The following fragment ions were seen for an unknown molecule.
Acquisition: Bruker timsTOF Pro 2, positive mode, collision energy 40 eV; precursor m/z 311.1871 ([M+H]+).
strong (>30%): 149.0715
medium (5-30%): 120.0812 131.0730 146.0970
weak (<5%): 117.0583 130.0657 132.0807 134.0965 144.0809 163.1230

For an [M+H]+ ion, the uncharged species has mass 311.1871 - 1.0073 = 310.1798 Da.
Mass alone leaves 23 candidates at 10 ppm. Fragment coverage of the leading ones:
C18H22N4O +1.5 ppm, 100%
C15H23FN4O2 -2.2 ppm, 100%
C16H27N2O2P -3.8 ppm, 100%
C11H19FN10 +6.5 ppm, 100%
Candidates C18H22N4O and C11H19FN10 share identical fragment coverage; final call C18H22N4O (+1.5 ppm, RDBE 10).
The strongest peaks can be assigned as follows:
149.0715 C8H9N2O+, loss of C10H14N2
146.0970 C10H12N+, loss of C8H11N3O
132.0807 C9H10N+, loss of C9H13N3O
131.0730 C9H9N+, loss of C9H14N3O
120.0812 C8H10N+, loss of C10H13N3O
Rough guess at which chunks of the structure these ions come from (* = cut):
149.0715 *C(=O)c1[nH]nc2c1CCCC2
146.0970 *CCCC(C*)c1ccncc1
All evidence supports C18H22N4O with the connectivity n1[nH]c(C(=O)N2CCCC(c3ccncc3)C2)c2c1CCCC2.
